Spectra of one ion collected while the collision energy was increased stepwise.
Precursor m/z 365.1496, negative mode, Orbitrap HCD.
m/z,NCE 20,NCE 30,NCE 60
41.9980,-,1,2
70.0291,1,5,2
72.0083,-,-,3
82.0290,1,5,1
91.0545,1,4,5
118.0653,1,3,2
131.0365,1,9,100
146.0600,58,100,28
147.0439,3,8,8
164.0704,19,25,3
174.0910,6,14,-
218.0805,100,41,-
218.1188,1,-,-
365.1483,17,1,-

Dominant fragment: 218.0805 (C12H12NO3-) at low energy, 131.0365 (C8H5NO-) at high energy.
Name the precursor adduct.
[M-H]-
Interpreted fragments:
218.0805 C12H12NO3-, 174.0910 C11H12NO-, 164.0704 C9H10NO2-, 146.0600 C9H8NO-, 131.0365 C8H5NO-
So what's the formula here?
C21H22N2O4
What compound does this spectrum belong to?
EiM08-13459
Give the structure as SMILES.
COc1cccc2ccn(CCC(=O)NC(Cc3ccccc3)C(=O)O)c12
